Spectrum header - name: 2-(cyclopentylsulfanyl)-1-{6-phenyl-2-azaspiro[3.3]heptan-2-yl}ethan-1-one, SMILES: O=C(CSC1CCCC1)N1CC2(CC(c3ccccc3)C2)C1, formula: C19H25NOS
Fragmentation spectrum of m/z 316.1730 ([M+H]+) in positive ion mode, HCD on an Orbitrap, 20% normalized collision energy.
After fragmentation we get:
<productMz>91.054 92.016 100.075 104.016 129.070 157.101 174.128 215.087 248.110 316.172</productMz>
<ab>10 9 3 9 24 52 18 57 100 90</ab>
<label>"C7H7+" "" "" "C3H6NOS+" "C10H9+" "C12H13+" "C12H16N+" "" "C14H18NOS+" "C19H26NOS+"</label>
